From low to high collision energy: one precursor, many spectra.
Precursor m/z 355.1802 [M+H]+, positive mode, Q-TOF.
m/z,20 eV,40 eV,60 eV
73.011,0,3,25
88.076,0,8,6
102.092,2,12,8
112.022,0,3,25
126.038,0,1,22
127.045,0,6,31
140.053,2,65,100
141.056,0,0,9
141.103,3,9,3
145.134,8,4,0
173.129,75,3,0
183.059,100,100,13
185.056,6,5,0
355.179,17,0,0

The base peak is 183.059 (C8H11N2OS+) when the collision energy is low and 140.053 (C7H10NS+) when it is high.
Fragment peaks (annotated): 183.059 C8H11N2OS+; 173.129 C8H17N2O2+; 140.053 C7H10NS+; 127.045 C6H9NS+; 126.038 C6H8NS+; 112.022 C5H6NS+; 102.092 C5H12NO+. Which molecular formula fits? C16H26N4O3S. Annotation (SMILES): COCCN1CCCN(C(=O)NCC(C)c2ncc(C)s2)CC1=O.
